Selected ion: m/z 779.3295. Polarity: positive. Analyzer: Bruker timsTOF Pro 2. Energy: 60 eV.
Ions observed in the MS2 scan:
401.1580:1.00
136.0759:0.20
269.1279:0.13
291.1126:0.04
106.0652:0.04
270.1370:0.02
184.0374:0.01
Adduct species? [2M+Na]+
Peak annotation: 401.1580 C21H22N4NaO3+; 269.1279 C16H17N2O2+; 136.0759 C8H10NO+; 106.0652 C7H8N+
m/z 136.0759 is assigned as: C8H10NO+
Based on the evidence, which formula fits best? C21H22N4O3
Compound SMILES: COc1cccc(NC(=O)CN(Cc2nc(C3CC3)no2)c2ccccc2)c1
Annotated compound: 2-{[(3-cyclopropyl-1,2,4-oxadiazol-5-yl)methyl](phenyl)amino}-N-(3-methoxyphenyl)acetamide
